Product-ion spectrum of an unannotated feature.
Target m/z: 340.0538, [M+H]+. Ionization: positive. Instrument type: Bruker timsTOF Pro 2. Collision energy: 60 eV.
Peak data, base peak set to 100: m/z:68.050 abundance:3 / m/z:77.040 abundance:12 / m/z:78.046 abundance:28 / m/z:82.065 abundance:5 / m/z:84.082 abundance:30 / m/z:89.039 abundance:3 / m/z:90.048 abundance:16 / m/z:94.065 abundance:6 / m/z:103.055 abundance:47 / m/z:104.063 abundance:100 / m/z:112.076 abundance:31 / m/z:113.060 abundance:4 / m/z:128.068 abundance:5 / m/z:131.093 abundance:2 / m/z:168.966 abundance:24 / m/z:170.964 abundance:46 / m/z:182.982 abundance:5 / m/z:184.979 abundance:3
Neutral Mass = 339.0470
Precursor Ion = C15H19BrNO3+
Fragments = 112.076 C6H10NO+; 104.063 C8H8+; 103.055 C8H7+; 84.082 C5H10N+; 78.046 C6H6+
Diagnostic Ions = 84.082 = tetrahydropyridinium (piperidine type), 77.040 = phenyl
Formula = C15H18BrNO3
Rdbe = 7
Groups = carboxylic acid, amide, benzene ring, piperidine, aryl bromide
Smiles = c1(CCC(=O)N2CCC(C(=O)O)CC2)ccccc1Br
